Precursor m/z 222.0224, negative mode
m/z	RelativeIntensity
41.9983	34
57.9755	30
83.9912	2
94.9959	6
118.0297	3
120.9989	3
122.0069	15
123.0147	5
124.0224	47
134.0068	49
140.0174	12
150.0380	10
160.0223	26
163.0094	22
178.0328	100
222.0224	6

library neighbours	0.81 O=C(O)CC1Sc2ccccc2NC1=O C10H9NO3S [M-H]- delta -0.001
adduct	[M-H]-
neutral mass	223.0303
formula	C10H9NO3S
smiles	CC1Sc2ccc(C(=O)O)cc2NC1=O
name	2-methyl-3-oxo-3,4-dihydro-2H-1,4-benzothiazine-6-carboxylic acid
instrument	Orbitrap ID-X, MSn scans merged into one pseudo-MS2
collision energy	merged NCE 20/30/40/60
